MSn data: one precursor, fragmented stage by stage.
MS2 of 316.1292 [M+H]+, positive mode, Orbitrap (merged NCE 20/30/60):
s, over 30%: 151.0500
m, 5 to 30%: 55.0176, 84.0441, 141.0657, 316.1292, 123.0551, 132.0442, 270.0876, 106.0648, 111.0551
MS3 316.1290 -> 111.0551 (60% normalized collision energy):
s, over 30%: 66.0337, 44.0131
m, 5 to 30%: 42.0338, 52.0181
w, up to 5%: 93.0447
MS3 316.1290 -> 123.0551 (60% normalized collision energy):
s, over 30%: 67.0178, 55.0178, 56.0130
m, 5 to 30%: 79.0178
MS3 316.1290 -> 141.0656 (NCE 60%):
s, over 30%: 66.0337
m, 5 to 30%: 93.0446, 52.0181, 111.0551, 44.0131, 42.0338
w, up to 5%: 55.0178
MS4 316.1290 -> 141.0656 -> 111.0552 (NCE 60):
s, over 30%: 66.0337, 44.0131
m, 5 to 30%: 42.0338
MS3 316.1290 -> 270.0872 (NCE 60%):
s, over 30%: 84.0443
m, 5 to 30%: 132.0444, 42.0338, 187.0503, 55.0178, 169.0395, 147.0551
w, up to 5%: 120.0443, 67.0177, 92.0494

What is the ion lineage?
C16H18N3O4+ -(C11H11NO3)-> C5H7N2O+
C16H18N3O4+ -(C10H11NO3)-> C6H7N2O+
C16H18N3O4+ -(C2H6O)-> C14H12N3O3+
Which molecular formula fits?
C16H17N3O4
Compound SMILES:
CCOC(=O)c1ccccc1NC(=O)Cn1cnc(C)cc1=O
